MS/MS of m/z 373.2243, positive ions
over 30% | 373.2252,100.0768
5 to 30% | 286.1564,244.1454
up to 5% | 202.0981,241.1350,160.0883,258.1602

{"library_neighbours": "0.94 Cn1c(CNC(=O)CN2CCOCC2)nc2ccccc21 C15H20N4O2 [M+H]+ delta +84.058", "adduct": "[M+H]+", "formula": "C20H28N4O3", "precursor_ion": "C20H29N4O3+", "fragments": "286.1564 C16H20N3O2+; 244.1454 C14H18N3O+; 100.0768 C5H10NO+", "neutral_losses": "C4H9NO (morpholine) to 286.1564", "diagnostic_ions": "100.0768 = methylene-morpholinium", "smiles": "N#Cc1c2c(n(CC3CCCO3)c1NC(=O)CN1CCOCC1)CCCC2", "name": "N-{3-cyano-1-[(oxolan-2-yl)methyl]-4,5,6,7-tetrahydro-1H-indol-2-yl}-2-(morpholin-4-yl)acetamide", "instrument": "Bruker timsTOF Pro 2", "collision_energy": "stepped 20/40/60 eV", "ccs": "194.5"}
